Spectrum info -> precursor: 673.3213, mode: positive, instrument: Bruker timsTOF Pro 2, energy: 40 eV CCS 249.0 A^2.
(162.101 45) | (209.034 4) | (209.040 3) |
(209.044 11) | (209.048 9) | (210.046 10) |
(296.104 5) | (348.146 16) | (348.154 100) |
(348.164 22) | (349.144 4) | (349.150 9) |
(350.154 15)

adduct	[2M+Na]+
formula	C16H19N7O
precursor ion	C32H38N14NaO2+
fragments	348.154 C16H19N7NaO+; 209.044 C9H6N4NaO+; 162.101 C7H13N3Na+
smiles	Cc1cc(CC(C)NC(=O)Nc2cnn(-c3ccccn3)c2)n[nH]1
